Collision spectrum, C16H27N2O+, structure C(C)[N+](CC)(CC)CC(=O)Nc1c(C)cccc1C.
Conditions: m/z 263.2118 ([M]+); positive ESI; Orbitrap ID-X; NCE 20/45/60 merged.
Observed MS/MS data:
strong (>30%): 86.0962 263.2120
medium (5-30%): 58.0650
weak (<5%): 134.0964
